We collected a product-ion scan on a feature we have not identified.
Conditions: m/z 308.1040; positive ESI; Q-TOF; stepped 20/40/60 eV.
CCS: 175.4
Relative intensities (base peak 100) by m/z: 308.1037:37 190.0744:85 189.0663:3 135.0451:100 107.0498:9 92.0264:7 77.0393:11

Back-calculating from [M+H]+, 308.1040 - 1.0073 yields a neutral mass of 307.0967 Da.
Formula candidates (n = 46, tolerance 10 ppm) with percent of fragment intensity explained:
C11H19Cl2N5O +0.2 ppm, 100%
C14H14FN3O4 -0.4 ppm, 100%
C17H13N3O3 +3.4 ppm, 100%
Rather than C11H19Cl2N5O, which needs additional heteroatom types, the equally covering C17H13N3O3 is selected (+3.4 ppm, RDBE 13).
Explained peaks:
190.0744 C10H10N2O2+, loss of C7H4NO
107.0498 C7H7O+, loss of C10H7N3O2
77.0393 C6H5+, loss of C11H9N3O3; phenyl
Fragment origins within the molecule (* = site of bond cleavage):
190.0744 *Cc1nnc(-c2ccc(OC)cc2)o1
107.0498 *c1ccc(OC)cc1
Correct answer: COc1ccc(-c2nnc(COc3cccc(C#N)c3)o2)cc1 with formula C17H13N3O3
